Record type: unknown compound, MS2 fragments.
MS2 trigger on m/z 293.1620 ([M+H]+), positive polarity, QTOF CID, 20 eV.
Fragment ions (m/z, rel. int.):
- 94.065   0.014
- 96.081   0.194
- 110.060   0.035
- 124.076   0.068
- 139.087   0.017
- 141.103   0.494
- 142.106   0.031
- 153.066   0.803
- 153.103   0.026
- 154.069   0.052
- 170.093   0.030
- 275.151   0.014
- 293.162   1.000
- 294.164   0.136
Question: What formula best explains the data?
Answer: C14H20N4O3
Question: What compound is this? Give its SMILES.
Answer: O=C(NCc1cn(CC)c(=O)[nH]c1=O)C12CCC1CNC2
